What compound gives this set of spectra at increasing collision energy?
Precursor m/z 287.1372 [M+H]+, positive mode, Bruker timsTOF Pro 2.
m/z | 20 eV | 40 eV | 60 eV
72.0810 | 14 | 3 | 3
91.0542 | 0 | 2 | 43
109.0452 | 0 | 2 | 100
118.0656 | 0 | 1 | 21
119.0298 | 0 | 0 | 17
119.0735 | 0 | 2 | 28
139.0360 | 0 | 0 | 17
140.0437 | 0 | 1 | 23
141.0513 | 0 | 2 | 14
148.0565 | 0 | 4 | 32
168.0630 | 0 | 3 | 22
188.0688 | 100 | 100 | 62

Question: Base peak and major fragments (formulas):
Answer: 188.0688 C9H9F3N+; 141.0513 C8H7F2+; 140.0437 C8H6F2+; 119.0735 C8H9N+; 118.0656 C8H8N+; 91.0542 C7H7+; 72.0810 C4H10N+
Question: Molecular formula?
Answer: C14H17F3N2O
Question: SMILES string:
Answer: C1(N(C)C(=O)CNc2cccc(CC(F)(F)F)c2)CC1
Question: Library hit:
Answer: N-cyclopropyl-N-methyl-2-{[3-(2,2,2-trifluoroethyl)phenyl]amino}acetamide
